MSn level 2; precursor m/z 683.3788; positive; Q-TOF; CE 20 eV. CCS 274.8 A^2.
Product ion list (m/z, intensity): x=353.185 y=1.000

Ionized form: [2M+Na]+
Which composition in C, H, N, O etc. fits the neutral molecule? C19H26N2O3
